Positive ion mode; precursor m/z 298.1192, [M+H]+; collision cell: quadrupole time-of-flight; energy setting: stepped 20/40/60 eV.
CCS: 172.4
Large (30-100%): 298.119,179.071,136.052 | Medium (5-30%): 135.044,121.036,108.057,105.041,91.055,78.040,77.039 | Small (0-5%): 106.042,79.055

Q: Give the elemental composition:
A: C16H15N3O3
Q: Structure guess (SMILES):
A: COc1ccc(-c2nc(-c3ccccn3)no2)c(C)c1OC
